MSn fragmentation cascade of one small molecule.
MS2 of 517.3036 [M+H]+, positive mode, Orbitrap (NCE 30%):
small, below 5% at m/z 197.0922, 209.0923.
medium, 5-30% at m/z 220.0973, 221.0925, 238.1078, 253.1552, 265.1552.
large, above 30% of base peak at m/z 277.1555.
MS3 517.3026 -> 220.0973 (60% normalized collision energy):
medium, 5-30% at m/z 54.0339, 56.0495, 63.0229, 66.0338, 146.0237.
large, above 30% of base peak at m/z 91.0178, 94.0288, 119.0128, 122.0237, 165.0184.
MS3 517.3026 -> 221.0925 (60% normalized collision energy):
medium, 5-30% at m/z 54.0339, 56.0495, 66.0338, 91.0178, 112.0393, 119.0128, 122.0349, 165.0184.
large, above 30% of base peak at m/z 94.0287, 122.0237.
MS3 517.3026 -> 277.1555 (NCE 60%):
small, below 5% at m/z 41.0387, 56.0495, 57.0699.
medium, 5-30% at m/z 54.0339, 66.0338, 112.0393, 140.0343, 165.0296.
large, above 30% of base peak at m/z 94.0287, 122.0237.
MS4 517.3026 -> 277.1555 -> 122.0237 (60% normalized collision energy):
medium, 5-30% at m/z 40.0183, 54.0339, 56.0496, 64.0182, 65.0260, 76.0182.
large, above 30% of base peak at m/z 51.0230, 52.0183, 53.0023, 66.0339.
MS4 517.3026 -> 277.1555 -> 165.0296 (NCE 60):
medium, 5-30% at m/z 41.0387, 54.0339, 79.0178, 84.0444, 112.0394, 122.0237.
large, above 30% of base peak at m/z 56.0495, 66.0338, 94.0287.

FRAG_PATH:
C27H41N4O6+ -(C15H27N3O3)-> C12H14NO3+
C27H41N4O6+ -(C16H28N2O3)-> C11H13N2O3+
C27H41N4O6+ -(C12H20N2O3)-> C15H21N2O3+ -(C9H17NO)-> C6H4NO2+
FORMULA	C27H40N4O6
SMILES	CCCCN1C(=O)C(=CC=CC2C(=O)N(CCCC)C(=O)N(CCCC)C2=O)C(=O)N(CCCC)C1=O
NAME	DiBAC4(3)
